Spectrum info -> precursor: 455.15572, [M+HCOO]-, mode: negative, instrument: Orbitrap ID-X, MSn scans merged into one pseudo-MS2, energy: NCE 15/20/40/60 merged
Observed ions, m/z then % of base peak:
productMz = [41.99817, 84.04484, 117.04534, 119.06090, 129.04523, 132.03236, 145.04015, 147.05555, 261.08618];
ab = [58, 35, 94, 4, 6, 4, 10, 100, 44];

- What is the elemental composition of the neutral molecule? C21H22N4O5
- What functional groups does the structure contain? amide; lactam; urea; benzene ring
- Which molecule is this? N-{4-[(1,3-benzodioxol-5-ylmethyl)amino]-4-oxobutyl}-3-hydroxyquinoxaline-1(2H)-carboxamide
- Molecular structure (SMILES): O=C(CCCNC(=O)N1CC(=O)Nc2ccccc21)NCc1ccc2c(c1)OCO2
